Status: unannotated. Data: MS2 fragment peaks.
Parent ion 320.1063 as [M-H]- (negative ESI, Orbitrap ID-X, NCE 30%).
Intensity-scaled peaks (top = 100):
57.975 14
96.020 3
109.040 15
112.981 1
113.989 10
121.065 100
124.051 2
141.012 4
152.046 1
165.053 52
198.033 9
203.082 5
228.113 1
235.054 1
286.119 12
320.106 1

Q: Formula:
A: C15H19N3O3S
Q: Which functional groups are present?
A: amide, benzene ring
Q: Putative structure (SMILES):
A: Cc1cccc(C)c1OCC(=O)NNC(=S)NC(=O)C1CC1
Q: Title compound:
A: N-({2-[(2,6-dimethylphenoxy)acetyl]hydrazino}carbothioyl)cyclopropanecarboxamide
